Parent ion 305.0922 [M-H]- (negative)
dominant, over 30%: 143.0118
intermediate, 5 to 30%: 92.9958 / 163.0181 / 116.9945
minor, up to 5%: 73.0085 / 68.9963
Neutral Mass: 306.0991
Formula: C13H14F4N2O2
Fragments: 163.0181 C7H3F4-, 143.0118 C7H2F3-, 73.0085 C6H-
Rdbe: 6
Groups: amide, methoxy, secondary amine, benzene ring, pyrrolidine, trifluoromethyl, aryl fluoride
Smiles: COC1CNCC1NC(=O)c1cccc(C(F)(F)F)c1F
Instrument: Bruker timsTOF Pro 2
Collision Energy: 60 eV
Ccs: 164.8
